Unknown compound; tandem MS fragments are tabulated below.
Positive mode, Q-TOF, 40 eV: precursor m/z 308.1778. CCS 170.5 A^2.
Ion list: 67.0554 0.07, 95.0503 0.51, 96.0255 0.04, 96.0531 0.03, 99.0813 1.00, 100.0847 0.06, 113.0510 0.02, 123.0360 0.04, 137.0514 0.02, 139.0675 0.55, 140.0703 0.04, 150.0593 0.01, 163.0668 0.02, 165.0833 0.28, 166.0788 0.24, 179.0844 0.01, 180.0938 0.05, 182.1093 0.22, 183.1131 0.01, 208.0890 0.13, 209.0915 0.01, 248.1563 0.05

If [M+H]+ is correct, the neutral compound is 308.1778 - 1.0073 = 307.1705 Da.
17 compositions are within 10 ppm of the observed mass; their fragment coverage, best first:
C16H22FN3O2 +3.0 ppm, 67%
C9H19F2N9O +8.0 ppm, 58%
C17H26NO2P +1.3 ppm, 51%
C11H25N5O3S +8.8 ppm, 47%
C16H22FN3O2 accounts for the largest share of fragment intensity and is selected (+3.0 ppm, RDBE 7).
Fragment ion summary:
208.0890 C10H11FN3O+, loss of C6H12O
182.1093 C9H13FN3+, loss of C7H10O2
166.0788 C8H9FN3+, loss of C8H14O2
165.0833 C9H10FN2+, loss of C7H13NO2
139.0675 C7H8FN2+, loss of C9H15NO2
99.0813 C6H11O+, loss of C10H12FN3O
67.0554 C5H7+, loss of C11H16FN3O2
Which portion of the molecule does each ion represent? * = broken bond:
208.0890 *C(=O)N1CCN(c2cccc(F)n2)CC1
182.1093 *N1CCN(c2cccc(F)n2)CC1
165.0833 *CCN(CC*)c1cccc(F)n1
99.0813 *C1(OC)CCCC1
Solution: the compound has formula C16H22FN3O2 and SMILES COC1(C(=O)N2CCN(c3cccc(F)n3)CC2)CCCC1.
